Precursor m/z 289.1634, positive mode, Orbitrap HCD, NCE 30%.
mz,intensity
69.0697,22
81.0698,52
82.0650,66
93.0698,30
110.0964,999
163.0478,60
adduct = [M+H]+
formula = C13H19F3N4
smiles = Cn1nc(C(F)(F)F)cc1CNC1CCNC12CCC2
